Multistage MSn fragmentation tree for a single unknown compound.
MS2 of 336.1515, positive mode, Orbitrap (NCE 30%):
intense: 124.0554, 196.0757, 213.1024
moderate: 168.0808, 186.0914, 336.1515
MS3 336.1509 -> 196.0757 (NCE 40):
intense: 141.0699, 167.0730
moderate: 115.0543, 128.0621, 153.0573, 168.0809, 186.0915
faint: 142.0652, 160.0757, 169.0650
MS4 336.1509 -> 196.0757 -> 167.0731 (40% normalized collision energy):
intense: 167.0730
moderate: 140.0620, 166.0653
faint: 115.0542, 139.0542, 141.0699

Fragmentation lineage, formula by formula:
C20H19FN3O+ -(C7H9FN2)-> C13H10NO+ -(CHO)-> C12H9N+
Identify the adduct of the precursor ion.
[M+H]+
Which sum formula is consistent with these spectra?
C20H18FN3O
SMILES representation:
c1ncc(C(=O)NC(C)c2ncccc2F)cc1-c1cccc(C)c1
